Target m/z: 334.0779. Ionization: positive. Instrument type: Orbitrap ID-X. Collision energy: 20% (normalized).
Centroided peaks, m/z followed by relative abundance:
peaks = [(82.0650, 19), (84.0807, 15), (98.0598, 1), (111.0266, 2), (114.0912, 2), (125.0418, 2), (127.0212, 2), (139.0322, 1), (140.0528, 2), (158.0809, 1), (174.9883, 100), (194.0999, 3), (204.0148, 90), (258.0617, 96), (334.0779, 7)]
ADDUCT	[M+H]+
FORMULA	C13H19NO5S2
SMILES	c1(C)cc(S(=O)(=O)N2CCC(OCC(=O)O)CC2)c(C)s1
